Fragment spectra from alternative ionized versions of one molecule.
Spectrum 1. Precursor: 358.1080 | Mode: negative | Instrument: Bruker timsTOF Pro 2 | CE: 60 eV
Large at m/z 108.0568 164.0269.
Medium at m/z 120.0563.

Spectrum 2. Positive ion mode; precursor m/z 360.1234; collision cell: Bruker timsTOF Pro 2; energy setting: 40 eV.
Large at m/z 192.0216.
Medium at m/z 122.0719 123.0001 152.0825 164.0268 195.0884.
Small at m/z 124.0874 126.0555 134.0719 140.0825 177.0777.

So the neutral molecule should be 359.1153 from 358.1080 as [M-H]-, 359.1161 from 360.1234 as [M+H]+.
Question: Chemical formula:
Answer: C17H18ClN5O2
Question: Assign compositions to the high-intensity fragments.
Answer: from the [M-H]- precursor, 164.0269 C9H7ClN-, 120.0563 C6H6N3-, 108.0568 C5H6N3-
Question: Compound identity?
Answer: 3-chloro-1-methyl-N-{[(2S,3S)-2-(1H-1,2,4-triazol-5-yl)oxolan-3-yl]methyl}-1H-indole-2-carboxamide
Question: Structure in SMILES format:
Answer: O1CCC(CNC(=O)c2c(Cl)c3ccccc3n2C)C1c1ncn[nH]1
